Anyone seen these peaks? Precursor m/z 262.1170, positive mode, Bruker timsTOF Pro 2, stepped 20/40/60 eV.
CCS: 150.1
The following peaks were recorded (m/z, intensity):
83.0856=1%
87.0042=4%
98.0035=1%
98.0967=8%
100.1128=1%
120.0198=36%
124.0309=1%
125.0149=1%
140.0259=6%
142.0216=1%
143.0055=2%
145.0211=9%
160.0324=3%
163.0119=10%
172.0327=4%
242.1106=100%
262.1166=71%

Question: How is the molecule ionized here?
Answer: [M+H]+
Question: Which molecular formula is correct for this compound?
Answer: C11H14F3N3O
Question: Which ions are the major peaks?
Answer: 242.1106 C11H14F2N3O+; 163.0119 C5H2F3N2O+; 145.0211 C5H3F2N2O+; 120.0198 C5H2N3O+; 98.0967 C6H12N+
Question: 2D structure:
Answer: O=C(c1cn[nH]c1C(F)(F)F)N1CCCCCC1
Question: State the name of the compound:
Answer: 1-[5-(trifluoromethyl)-1H-pyrazole-4-carbonyl]azepane
